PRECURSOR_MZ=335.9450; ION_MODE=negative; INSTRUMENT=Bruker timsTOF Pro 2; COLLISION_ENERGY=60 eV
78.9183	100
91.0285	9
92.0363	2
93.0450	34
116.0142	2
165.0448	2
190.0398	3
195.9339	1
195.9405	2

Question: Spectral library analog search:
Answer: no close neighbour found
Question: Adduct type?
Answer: [M-H]-
Question: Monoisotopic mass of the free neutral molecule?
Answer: 336.9521
Question: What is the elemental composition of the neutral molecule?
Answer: C12H8BrN3O2S
Question: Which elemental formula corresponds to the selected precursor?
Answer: C12H7BrN3O2S-
Question: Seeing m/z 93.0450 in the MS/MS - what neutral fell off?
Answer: C7H2BrNO2S
Question: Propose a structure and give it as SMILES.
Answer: N#Cc1ccc(S(=O)(=O)Nc2cccnc2)cc1Br
